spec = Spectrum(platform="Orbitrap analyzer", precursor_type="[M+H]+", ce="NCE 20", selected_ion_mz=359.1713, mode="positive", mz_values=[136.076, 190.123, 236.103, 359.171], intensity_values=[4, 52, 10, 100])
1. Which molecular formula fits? C18H22N4O4
2. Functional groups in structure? amide; methoxy; aniline nitrogen; benzene ring; piperidine; pyrimidine
3. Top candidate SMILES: COc1ccccc1N1CCC(NC(=O)c2cn(C)c(=O)[nH]c2=O)CC1
